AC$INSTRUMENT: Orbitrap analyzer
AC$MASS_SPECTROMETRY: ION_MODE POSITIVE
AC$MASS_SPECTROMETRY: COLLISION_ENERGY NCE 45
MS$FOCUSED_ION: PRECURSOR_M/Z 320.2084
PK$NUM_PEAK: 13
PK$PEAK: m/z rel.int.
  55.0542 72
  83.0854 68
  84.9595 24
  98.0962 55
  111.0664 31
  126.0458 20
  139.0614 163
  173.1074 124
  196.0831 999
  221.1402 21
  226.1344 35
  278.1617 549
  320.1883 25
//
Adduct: [M+H]+
Candidate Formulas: C16H25N5O2 (+0.9 ppm), C16H33NOS2 (+2.4 ppm), C13H26FN5O3 (-2.6 ppm), C11H26ClN9 (+3.6 ppm); 6 CHNOPSFCl formulas within 5 ppm
Formula: C16H25N5O2
Neutral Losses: C3H6 (propene) to 278.1617
Groups: imidazole; pyrimidine
Smiles: CC(C)n1c(NC2CCCCC2)nc2c1c(=O)n(C)c(=O)n2C
